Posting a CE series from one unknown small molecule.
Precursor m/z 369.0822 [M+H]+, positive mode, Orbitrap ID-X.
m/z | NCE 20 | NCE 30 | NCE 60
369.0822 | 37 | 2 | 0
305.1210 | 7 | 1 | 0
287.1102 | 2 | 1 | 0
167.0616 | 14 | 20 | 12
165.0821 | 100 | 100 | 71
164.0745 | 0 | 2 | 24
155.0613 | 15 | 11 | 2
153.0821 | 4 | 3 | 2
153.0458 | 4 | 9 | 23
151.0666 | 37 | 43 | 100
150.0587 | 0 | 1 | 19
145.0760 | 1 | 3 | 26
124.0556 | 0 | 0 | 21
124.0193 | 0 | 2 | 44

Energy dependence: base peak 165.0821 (C9H10FN2+) at low CE -> 151.0666 (C8H8FN2+) at high CE.
1. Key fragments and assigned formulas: 167.0616 C8H8FN2O+, 165.0821 C9H10FN2+, 155.0613 C7H8FN2O+, 153.0458 C7H6FN2O+, 151.0666 C8H8FN2+, 145.0760 C9H9N2+, 124.0556 C7H7FN+, 124.0193 C6H3FNO+
2. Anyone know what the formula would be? C15H14F2N4O3S
3. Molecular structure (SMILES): O=S1(=O)N(C)c2ccc(F)cc2N1CCNC(=O)c1ccncc1F
